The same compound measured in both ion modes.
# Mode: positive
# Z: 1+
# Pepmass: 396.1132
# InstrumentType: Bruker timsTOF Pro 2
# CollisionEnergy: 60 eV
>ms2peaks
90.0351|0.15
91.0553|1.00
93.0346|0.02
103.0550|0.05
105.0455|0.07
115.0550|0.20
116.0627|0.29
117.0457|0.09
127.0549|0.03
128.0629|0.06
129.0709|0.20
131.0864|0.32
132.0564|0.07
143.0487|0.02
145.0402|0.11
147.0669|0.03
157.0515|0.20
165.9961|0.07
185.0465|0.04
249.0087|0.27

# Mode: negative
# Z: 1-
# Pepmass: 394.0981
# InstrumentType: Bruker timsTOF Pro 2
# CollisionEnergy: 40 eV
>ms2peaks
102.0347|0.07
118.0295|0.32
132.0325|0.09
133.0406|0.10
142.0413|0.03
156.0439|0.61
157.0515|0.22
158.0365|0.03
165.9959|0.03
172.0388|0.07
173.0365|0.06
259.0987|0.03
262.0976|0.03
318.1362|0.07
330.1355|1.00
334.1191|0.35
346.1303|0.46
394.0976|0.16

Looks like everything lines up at 395.1059 from 396.1132 as [M+H]+; 395.1054 from 394.0981 as [M-H]- neutral.
- Deduce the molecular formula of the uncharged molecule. C19H17N5O3S
- Formula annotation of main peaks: from the [M-H]- precursor, 330.1355 C19H16N5O-; 318.1362 C18H16N5O-; 157.0515 C8H5N4-; 132.0325 C5H2N5-; 102.0347 C7H4N-
- Annotated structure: O=C(c1nc2n(n1)-c1ccccc1S(=O)(=O)N2)N1CCCC1c1ccccc1
